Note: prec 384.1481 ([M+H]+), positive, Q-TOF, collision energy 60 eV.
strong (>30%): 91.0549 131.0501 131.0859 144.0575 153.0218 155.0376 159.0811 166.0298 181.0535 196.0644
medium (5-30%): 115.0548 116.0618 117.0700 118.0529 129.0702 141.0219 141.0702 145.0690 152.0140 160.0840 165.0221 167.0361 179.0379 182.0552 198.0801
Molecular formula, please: C21H22ClN3O2
Substructures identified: amide; benzene ring; piperidine; furan; pyrimidine; aryl chloride
Molecular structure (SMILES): c1cccc2oc(CC)c(CC(=O)N3CCC(c4ncc(Cl)cn4)CC3)c12
